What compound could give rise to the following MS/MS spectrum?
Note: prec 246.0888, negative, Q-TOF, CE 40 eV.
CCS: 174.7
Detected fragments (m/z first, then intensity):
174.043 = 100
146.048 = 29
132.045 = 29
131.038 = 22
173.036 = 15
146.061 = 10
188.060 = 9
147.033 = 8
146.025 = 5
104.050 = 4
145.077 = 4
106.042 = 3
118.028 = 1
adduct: [M-H]-
formula: C12H13N3O3
smiles: CNC(=O)Cc1noc(-c2cccc(O)c2C)n1
